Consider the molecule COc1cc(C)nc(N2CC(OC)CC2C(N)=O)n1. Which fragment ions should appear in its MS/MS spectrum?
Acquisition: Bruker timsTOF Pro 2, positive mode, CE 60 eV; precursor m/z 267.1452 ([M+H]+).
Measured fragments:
strong (>30%): 92.038 [C5H4N2+] 93.045 [C5H5N2+] 107.061 [C6H7N2+]
medium (5-30%): 80.050 [C5H6N+] 83.025 [C3H3N2O+] 117.045 123.056 [C6H7N2O+] 158.072 [C9H8N3+] 190.098 [C10H12N3O+]
weak (<5%): 146.072 [C8H8N3+] 147.079 175.075
